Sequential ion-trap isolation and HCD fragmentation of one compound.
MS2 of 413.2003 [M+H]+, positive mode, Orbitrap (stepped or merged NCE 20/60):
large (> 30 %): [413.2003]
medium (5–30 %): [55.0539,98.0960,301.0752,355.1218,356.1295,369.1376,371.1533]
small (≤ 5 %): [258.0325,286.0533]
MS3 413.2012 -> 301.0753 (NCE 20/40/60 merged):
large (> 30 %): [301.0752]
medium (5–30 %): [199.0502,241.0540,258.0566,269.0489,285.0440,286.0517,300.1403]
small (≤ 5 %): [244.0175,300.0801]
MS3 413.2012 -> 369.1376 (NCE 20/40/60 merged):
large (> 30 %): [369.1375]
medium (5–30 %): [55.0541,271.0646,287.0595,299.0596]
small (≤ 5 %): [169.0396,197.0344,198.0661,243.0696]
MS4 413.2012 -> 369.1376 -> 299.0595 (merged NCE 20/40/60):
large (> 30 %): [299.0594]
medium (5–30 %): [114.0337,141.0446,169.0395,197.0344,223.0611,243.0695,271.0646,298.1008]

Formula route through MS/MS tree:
C22H29N4O2S+ -(C8H16)-> C14H13N4O2S+
C22H29N4O2S+ -(C3H8)-> C19H21N4O2S+ -(C5H10)-> C14H11N4O2S+
- From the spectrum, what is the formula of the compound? C22H28N4O2S
- Structure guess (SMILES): C(CC)Oc1ccc(-c2nc(SC)nc(N3CCC(C)CC3)c2C#N)cc1OC
